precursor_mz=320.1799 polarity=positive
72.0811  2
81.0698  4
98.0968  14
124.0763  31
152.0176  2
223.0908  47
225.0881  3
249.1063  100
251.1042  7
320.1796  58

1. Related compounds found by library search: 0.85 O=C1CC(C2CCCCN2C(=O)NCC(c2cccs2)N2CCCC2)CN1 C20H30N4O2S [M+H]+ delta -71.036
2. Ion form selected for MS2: [M+H]+
3. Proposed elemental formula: C17H25N3OS
4. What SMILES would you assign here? C1CCCN1C(CNC(=O)N1CCCC12CC2)c1ccsc1
5. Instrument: Bruker timsTOF Pro 2
6. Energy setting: 20 eV
7. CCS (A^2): 176.5
